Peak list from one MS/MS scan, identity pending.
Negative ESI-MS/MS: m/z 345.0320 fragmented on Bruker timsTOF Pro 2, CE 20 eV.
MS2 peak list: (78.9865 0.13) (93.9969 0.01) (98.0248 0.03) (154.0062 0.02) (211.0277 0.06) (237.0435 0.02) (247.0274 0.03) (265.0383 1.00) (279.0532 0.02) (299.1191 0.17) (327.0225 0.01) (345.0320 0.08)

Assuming [M-H]-, what neutral mass results? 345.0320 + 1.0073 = 346.0393 Da.
The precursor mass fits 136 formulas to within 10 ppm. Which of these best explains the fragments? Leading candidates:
C13H15ClN2O5S +0.7 ppm, 89%
C12H7FN8O2S -1.1 ppm, 89%
C12H15N2O6PS +1.3 ppm, 89%
C14H10F4N2O2S -1.8 ppm, 89%
Coverage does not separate C13H15ClN2O5S from C12H7FN8O2S; the formula is C13H15ClN2O5S (+0.7 ppm, RDBE 7).
Explained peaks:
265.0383 C12H10ClN2O3-, loss of CH4O2S
247.0274 C12H8ClN2O2-, loss of CH6O3S
211.0277 C9H8ClN2O2-, loss of C4H6O3S
78.9865 CH3O2S-, loss of C12H11ClN2O3
For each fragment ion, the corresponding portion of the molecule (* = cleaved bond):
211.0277 *NC(=O)CNC(=O)c1ccccc1Cl
The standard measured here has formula C13H15ClN2O5S and structure C1(NC(=O)CNC(=O)c2ccccc2Cl)CS(=O)(=O)CC1O.
